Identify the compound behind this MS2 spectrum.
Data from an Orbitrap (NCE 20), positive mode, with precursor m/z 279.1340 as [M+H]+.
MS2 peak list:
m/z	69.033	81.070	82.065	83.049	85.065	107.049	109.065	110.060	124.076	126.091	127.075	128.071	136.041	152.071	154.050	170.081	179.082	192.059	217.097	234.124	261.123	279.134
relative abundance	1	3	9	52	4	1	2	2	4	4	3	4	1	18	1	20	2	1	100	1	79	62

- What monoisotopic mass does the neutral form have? 278.1267
- Major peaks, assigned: 261.123 C14H17N2O3+; 217.097 C12H13N2O2+; 83.049 C5H7O+
- What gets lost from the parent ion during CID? H2O (water) to 261.123
- What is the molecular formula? C14H18N2O4
- RDB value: 7
- List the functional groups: carboxylic acid; amide; piperidine
- Structure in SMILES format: O=C(O)CC1CCN(C(=O)c2cc(C3CC3)on2)CC1
